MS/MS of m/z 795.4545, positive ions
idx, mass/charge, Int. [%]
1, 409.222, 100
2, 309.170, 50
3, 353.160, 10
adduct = [2M+Na]+
formula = C21H30N4O3
precursor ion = C42H60N8NaO6+
smiles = CN(Cc1ccc(C#N)cc1)C(=O)NCC1CCCCN1C(=O)OC(C)(C)C
instrument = Bruker timsTOF Pro 2
collision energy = 40 eV
ccs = 274.0
